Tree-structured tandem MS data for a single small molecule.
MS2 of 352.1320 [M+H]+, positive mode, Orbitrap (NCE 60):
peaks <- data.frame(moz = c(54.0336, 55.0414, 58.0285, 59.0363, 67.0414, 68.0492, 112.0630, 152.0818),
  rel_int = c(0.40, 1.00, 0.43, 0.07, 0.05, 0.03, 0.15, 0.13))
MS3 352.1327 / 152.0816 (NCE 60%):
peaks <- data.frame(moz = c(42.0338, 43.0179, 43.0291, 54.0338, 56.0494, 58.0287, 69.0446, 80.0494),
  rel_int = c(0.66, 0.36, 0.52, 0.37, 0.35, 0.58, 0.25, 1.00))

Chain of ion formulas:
C16H22N3O4S+, minus C9H12O3S gives C7H10N3O+
Empirical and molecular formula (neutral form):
C16H21N3O4S
Structural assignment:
CCOc1ccc(S(=O)(=O)N2CCOc3c2c(C)nn3C)cc1C
